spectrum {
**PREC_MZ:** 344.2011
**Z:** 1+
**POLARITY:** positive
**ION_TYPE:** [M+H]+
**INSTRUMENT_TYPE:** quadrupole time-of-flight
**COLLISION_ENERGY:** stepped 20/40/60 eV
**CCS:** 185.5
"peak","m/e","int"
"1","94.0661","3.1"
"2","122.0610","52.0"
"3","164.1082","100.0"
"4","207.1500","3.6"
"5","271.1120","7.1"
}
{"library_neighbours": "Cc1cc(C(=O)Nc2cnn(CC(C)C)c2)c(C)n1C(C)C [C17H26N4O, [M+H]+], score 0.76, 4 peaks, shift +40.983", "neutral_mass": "343.1930", "formula": "C16H29N3O3S", "fragments": "271.1120 C12H19N2O3S+; 164.1082 C10H14NO+; 122.0610 C7H8NO+", "groups": "amide; sulfonamide", "smiles": "CCN(CC)S(=O)(=O)CCNC(=O)c1cc(C)n(C(C)C)c1C"}
